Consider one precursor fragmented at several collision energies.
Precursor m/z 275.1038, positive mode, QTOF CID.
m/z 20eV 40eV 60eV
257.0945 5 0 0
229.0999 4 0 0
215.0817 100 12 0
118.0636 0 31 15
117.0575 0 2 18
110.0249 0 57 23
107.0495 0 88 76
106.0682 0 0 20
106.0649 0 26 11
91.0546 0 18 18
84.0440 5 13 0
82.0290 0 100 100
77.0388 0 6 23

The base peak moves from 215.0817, C12H11N2O2+, at the lowest energy to 82.0290, C4H4NO+, at the highest.
adduct: [M+H]+
fragments: 215.0817 C12H11N2O2+, 118.0636 C8H8N+, 117.0575 C8H7N+, 110.0249 C5H4NO2+, 106.0649 C7H8N+, 91.0546 C7H7+, 84.0440 C4H6NO+, 82.0290 C4H4NO+
formula: C14H14N2O4
smiles: Cc1cc(C(=O)Nc2ccc(CCC(=O)O)cc2)on1
